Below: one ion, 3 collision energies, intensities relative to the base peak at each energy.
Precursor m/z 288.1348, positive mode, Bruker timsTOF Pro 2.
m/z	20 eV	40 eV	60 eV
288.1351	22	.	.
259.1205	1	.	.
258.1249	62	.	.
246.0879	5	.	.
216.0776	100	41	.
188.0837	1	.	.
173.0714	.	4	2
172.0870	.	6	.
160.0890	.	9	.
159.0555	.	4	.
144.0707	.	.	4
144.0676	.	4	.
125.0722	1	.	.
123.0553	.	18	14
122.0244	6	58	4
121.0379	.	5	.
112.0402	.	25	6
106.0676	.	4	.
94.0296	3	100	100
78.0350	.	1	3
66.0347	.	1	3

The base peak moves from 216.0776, C11H10N3O2+, at the lowest energy to 94.0296, C5H4NO+, at the highest.
{"adduct": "[M+H-CH3OH]+", "fragments": "258.1249 C14H16N3O2+, 216.0776 C11H10N3O2+, 123.0553 C6H7N2O+, 122.0244 C6H4NO2+, 94.0296 C5H4NO+", "formula": "C16H21N3O4", "smiles": "COC1(c2noc(-c3ncccc3OC(C)C)n2)CCOCC1"}
